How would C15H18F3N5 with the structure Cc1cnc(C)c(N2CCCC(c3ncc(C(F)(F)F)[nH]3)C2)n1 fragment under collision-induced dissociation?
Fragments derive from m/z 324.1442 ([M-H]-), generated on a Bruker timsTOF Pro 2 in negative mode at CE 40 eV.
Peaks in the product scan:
ions:
  88.0004: 3
  122.0718: 15
  143.0421: 2
  148.0253: 48
  148.0873: 3
  149.0518: 6
  161.0334: 9
  169.0575: 6
  174.0411: 6
  187.0494: 4
  189.0647: 14
  201.0642: 7
  216.0753: 7
  237.1150: 3
  264.1266: 17
  284.1318: 9
  324.1452: 100
